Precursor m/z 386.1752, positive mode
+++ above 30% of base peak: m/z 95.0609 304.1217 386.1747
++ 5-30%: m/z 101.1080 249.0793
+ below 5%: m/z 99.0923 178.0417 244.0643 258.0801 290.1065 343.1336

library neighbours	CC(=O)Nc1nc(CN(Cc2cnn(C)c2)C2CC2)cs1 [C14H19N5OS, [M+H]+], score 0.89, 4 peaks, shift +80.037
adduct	[M+H]+
formula	C20H24ClN5O
precursor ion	C20H25ClN5O+
fragments	304.1217 C16H19ClN3O+; 290.1065 C15H17ClN3O+; 258.0801 C14H13ClN3+; 249.0793 C13H14ClN2O+; 101.1080 C5H13N2+; 95.0609 C5H7N2+
smiles	Cn1cc(CN2CCCN(C(=O)Cc3c[nH]c4ccc(Cl)cc34)CC2)cn1
instrument	Bruker timsTOF Pro 2
collision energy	20 eV
ccs	185.5
